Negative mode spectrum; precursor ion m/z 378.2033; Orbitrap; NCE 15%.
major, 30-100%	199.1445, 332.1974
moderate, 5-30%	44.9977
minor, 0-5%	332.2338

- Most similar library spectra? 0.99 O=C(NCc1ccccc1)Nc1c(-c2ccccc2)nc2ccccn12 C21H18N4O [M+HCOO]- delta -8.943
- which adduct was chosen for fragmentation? [M+HCOO]-
- Formula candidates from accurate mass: C16H29F2N3S (+0.2 ppm), C18H27N3O3 (-0.4 ppm), C11H27N9OS (-2.5 ppm), C18H30ClF2N (+4.8 ppm); 9 CHNOPSFCl formulas within 5 ppm
- Molecular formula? C18H27N3O3
- Annotate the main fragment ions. 332.1974 C18H26N3O3-; 199.1445 C10H19N2O2-
- Losses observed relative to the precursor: CH2O2 (formic acid from the adduct) to 332.1974
- Structure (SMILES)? COCC(C)NC(=O)C1CCCN(C(=O)Nc2cccc(C)c2)C1
